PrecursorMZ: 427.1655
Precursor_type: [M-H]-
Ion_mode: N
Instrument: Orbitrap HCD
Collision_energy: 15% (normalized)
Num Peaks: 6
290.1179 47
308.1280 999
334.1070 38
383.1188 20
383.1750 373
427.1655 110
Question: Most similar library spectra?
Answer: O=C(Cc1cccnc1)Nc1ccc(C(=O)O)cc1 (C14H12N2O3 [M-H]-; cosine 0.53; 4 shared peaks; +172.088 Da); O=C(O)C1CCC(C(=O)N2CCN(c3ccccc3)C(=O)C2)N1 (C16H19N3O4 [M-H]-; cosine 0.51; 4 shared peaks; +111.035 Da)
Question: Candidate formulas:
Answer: C22H28F3O3P (-0.1 ppm), C26H24N2O4 (-1.9 ppm), C10H28Cl2F2N10O2 (-3.3 ppm); 83 CHNOPSFCl formulas within 5 ppm
Question: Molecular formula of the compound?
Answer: C26H24N2O4
Question: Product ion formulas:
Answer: 383.1750 C25H23N2O2-, 308.1280 C19H18NO3-, 290.1179 C19H16NO2-
Question: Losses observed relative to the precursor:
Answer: CO2 (carbon dioxide) to 383.1750
Question: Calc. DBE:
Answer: 16
Question: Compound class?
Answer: Organooxygen compounds / Carbonyl compounds
Question: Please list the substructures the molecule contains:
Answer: carboxylic acid, ketone, urea, benzene ring
Question: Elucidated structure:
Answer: O=C(Nc1ccccc1)Nc1ccc(-c2ccc(C(=O)C3CCCC3C(=O)O)cc2)cc1
